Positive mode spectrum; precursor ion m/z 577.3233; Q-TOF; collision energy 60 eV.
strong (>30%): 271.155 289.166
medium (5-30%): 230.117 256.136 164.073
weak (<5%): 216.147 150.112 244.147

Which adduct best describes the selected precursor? [2M+H]+
What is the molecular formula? C15H20N4O2
Molecular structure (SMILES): n1[nH]c(NC(=O)c2cc(O)nc(C(C)C)c2)c(C)c1CC
